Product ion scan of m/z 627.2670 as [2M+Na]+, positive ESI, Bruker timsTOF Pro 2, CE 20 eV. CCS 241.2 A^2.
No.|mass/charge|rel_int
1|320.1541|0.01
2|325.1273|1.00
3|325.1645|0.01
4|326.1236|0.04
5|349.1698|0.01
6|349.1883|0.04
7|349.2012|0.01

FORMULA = C15H18N4O3
FRAGMENTS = 325.1273 C15H18N4NaO3+
